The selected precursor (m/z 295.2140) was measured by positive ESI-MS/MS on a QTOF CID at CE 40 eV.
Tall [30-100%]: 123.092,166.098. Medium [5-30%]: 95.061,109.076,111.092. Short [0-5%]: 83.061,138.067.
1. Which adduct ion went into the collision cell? [M+H]+
2. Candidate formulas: C15H26N4O2 (+3.9 ppm), C12H30N4O2S (-7.6 ppm), C10H24F2N8 (-8.4 ppm); 11 CHNOPSFCl formulas within 10 ppm
3. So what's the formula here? C15H26N4O2
4. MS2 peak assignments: 166.098 C8H12N3O+; 123.092 C7H11N2+; 111.092 C6H11N2+; 109.076 C6H9N2+; 95.061 C5H7N2+
5. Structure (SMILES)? C1N(C(=O)NCc2cn(C)nc2CC)CCOC1(C)CC
